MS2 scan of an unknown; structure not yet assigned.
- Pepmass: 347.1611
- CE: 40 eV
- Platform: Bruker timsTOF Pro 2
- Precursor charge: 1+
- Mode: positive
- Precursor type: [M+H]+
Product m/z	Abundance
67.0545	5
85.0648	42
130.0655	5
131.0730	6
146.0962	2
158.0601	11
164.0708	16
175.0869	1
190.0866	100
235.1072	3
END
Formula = C18H22N2O5
Smiles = COC(=O)c1ccc2c(c1)CCC(NC(=O)C1CCCCO1)C(=O)N2
